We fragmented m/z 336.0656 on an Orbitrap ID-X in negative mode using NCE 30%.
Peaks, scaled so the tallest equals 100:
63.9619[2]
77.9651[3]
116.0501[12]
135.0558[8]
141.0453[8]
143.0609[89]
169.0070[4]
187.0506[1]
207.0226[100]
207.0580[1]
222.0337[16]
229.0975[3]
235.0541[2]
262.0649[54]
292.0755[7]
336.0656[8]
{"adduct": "[M-H]-", "neutral_losses": "CO2 (carbon dioxide) to 292.0755", "formula": "C14H15N3O5S", "smiles": "O=C(O)C1(NS(=O)(=O)c2cnn(-c3ccccc3)c2)CCOC1"}
